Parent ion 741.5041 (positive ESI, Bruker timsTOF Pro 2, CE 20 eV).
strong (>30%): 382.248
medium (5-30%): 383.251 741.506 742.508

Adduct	[2M+Na]+
Formula	C21H33N3O2
